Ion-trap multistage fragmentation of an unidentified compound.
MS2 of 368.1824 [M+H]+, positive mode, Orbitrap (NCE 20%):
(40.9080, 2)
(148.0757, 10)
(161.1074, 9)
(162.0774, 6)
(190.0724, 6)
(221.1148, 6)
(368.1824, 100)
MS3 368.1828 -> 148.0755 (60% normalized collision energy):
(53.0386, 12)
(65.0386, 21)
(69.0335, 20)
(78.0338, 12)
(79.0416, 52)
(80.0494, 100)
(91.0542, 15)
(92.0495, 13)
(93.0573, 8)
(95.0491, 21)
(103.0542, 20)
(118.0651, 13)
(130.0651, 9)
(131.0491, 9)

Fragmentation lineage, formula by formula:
C18H22N7O2+ -(C9H12N6O)-> C9H10NO+
So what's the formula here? C18H21N7O2
Q: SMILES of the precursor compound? CC(C(=O)N(C)C1CCOC1c1cccnc1)n1cnc2c(N)ncnc21
